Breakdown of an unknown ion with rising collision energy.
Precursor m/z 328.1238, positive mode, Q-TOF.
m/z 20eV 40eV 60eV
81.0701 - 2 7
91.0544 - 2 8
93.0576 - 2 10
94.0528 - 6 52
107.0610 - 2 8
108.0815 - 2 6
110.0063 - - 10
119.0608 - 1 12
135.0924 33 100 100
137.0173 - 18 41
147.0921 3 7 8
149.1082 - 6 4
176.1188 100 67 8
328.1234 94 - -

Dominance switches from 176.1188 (C10H14N3+) to 135.0924 (C8H11N2+) across the collision energy range.
Which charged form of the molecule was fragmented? [M+H]+. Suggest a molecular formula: C16H17N5OS. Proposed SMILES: c1csc(-c2noc(CN3CCc4c(ncn4C4CC4)C3)n2)c1.
